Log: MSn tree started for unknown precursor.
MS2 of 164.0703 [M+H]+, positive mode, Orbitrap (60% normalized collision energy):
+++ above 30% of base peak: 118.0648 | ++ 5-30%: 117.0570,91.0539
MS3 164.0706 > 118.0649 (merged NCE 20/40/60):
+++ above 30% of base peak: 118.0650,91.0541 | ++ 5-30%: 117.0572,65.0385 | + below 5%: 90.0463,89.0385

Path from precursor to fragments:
C9H10NO2+ -(CH2O2)-> C8H8N+
Determine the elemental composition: C9H9NO2. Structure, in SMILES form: O=C(O)C1Cc2ccncc2C1.
